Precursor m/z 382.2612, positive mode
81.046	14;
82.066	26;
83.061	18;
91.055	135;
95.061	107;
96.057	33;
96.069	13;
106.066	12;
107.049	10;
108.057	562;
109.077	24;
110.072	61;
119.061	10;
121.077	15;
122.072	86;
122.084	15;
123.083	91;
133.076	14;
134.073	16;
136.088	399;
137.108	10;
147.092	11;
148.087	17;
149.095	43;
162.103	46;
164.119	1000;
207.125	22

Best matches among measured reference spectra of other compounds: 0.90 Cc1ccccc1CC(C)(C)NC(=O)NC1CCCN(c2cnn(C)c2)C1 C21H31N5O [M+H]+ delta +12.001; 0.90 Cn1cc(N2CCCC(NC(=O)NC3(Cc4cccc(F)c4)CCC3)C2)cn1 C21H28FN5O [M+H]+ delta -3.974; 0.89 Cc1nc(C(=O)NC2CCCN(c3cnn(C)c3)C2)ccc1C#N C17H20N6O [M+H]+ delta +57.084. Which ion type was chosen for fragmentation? [M+H]+. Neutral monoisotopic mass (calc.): 381.2529. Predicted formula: C22H31N5O. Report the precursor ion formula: C22H32N5O+. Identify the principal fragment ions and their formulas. 164.119 C9H14N3+; 136.088 C7H10N3+; 108.057 C5H6N3+; 95.061 C5H7N2+; 91.055 C7H7+. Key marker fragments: 91.055 = benzyl/tropylium. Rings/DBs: 10. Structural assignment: C1CCC1(CNC(=O)NC1CCCN(c2cnn(C)c2)C1)Cc1ccccc1. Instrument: Bruker timsTOF Pro 2. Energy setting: 60 eV. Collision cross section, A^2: 196.2.
